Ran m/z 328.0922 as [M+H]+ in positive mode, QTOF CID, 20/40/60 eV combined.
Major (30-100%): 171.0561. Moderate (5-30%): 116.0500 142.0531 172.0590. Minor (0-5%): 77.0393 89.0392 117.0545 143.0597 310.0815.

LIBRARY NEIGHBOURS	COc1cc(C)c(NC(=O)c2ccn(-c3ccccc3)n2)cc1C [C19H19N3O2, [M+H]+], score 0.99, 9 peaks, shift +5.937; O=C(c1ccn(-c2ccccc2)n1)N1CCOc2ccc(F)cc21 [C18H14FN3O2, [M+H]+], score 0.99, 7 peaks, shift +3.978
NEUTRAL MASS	327.0842
CANDIDATE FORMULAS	C17H14FN3OS (+2.3 ppm), C14H18FN3OS2 (-8.0 ppm), C8H17F4N3O4S (-8.2 ppm), C9H13ClF3N7O (+8.3 ppm); 67 CHNOPSFCl formulas within 10 ppm
FORMULA	C17H14FN3OS
RDBE	12
SMILES	CSc1ccc(NC(=O)c2ccn(-c3ccccc3)n2)cc1F
